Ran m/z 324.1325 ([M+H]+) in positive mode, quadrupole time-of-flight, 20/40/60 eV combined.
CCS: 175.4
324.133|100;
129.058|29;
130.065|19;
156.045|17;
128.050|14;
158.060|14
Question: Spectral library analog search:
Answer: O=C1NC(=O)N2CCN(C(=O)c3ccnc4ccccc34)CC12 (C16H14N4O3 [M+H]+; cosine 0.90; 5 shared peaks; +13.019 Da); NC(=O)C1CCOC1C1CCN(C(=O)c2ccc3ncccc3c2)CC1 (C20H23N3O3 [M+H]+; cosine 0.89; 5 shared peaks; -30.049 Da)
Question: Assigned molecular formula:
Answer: C16H16F3N3O
Question: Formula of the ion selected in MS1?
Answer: C16H17F3N3O+
Question: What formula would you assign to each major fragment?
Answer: 158.060 C10H8NO+, 156.045 C10H6NO+, 130.065 C9H8N+, 129.058 C9H7N+, 128.050 C9H6N+
Question: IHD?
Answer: 9
Question: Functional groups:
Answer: amide; primary amine; benzene ring; pyridine; piperidine; trifluoromethyl
Question: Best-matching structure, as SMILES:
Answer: NC1CCC(C(F)(F)F)N(C(=O)c2ccc3ncccc3c2)C1
